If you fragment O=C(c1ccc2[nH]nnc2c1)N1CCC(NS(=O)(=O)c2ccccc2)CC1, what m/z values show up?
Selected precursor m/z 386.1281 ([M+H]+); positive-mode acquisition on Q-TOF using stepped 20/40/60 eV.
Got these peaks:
big peaks (over 30%):
90.034, 118.029, 146.035, 386.129
mid-size peaks (5 to 30%):
229.109
small peaks (up to 5%):
84.081
